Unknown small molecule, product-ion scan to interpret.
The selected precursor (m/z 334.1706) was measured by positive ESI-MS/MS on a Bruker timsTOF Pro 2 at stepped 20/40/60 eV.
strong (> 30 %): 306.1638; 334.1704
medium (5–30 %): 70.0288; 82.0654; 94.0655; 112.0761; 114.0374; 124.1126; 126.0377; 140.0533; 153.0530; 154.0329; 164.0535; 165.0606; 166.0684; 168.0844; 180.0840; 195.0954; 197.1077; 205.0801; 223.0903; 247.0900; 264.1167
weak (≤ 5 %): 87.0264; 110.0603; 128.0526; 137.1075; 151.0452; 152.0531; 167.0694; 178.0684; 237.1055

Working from [M+H]+: M = 334.1706 - 1.0073 = 333.1633 Da.
33 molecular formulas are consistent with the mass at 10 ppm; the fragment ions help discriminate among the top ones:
C13H24FN5O2S -0.5 ppm, 92%
C14H28N3O2PS -2.0 ppm, 92%
C15H28ClN3OS -2.5 ppm, 79%
C16H23N5OS +3.0 ppm, 97%
C13H21F2N5O3 +6.2 ppm, 78%
Best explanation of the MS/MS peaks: C16H23N5OS (+3.0 ppm, RDBE 8).
Peak-by-peak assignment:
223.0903 C11H15N2OS+, loss of C5H9N3
195.0954 C10H15N2S+, loss of C6H9N3O
180.0840 C10H14NS+, loss of C6H10N4O
140.0533 C7H10NS+, loss of C9H14N4O
112.0761 C6H10NO+, loss of C10H14N4S
Verdict: Cc1nc(C2CCCN(C(=O)c3cn(C(C)C)nn3)C2)sc1C (formula C16H23N5OS).
